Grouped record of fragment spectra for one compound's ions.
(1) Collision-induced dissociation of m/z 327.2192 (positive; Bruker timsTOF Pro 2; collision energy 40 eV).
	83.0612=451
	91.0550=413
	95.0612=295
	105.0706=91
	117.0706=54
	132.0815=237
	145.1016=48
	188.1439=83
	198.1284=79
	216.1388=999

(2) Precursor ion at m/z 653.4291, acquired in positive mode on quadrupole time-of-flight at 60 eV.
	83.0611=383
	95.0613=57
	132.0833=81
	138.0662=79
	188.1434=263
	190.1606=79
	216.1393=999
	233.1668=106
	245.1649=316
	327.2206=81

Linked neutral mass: 326.2119 from 327.2192 as [M+H]+; 326.2109 from 653.4291 as [2M+H]+
Formula: C19H26N4O
Fragments: from the [2M+H]+ precursor, 245.1649 C15H21N2O+, 233.1668 C14H21N2O+, 216.1393 C14H18NO+, 188.1434 C13H18N+, 83.0611 C4H7N2+
Smiles: Cc1n[nH]cc1CNC(=O)N1CCC(C)(C)C(c2ccccc2)C1
